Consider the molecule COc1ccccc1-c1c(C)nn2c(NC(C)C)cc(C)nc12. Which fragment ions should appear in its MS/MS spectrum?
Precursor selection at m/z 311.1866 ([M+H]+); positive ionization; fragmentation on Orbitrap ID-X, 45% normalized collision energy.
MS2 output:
30-100%:
254.1161, 269.1397
5-30%:
213.0896, 228.1130, 238.1214, 296.1636, 311.1872
0-5%:
185.0946
